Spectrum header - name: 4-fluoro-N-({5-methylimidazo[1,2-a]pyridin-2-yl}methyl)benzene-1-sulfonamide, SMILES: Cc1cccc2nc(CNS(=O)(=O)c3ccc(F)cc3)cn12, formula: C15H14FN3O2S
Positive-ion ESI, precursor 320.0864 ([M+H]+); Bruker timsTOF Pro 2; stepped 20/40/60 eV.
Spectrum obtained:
92.050 9%, 117.045 9%, 118.058 2%, 119.061 19%, 133.076 2%, 145.077 100%, 320.087 39%
